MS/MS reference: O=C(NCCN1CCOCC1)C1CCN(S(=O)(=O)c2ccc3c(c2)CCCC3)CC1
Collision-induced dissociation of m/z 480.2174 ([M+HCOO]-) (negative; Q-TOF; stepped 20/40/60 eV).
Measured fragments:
strong (>30%): 210.0599 434.2121 480.2163
medium (5-30%): 195.0490
weak (<5%): 195.0452
CCS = 211.6
